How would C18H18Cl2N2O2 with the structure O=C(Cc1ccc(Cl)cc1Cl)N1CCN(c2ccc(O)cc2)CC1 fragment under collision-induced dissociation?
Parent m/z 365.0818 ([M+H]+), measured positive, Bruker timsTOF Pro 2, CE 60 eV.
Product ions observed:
158.977	100
136.076	68
134.061	19
91.054	11
108.044	11
123.000	11
